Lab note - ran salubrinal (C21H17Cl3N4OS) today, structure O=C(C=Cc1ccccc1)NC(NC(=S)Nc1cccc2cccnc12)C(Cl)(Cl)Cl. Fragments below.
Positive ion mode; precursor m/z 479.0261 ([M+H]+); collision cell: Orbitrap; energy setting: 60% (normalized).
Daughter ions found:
major, > 30 %: 187.0326 | moderate, 5–30 %: 145.0760, 131.0491 | minor, ≤ 5 %: 103.0540, 129.0573
